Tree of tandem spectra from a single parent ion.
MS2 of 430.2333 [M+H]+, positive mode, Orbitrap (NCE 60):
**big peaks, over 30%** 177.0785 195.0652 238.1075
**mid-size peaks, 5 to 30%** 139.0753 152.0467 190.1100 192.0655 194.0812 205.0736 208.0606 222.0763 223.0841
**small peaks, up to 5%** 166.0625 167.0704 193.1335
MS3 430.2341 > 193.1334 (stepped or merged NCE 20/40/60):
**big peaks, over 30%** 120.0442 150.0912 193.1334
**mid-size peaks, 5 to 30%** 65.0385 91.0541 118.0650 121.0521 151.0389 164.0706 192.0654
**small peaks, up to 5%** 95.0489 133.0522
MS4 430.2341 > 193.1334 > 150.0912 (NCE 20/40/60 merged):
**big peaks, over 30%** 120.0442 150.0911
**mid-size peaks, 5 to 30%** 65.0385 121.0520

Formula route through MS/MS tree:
C23H32N3O5+ -(C12H15NO4)-> C11H17N2O+ -(C2H5N)-> C9H12NO+
{"formula": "C23H31N3O5", "smiles": "COc1ccccc1N1CCN(CCNC(=O)c2cc(OC)c(OC)c(OC)c2)CC1"}
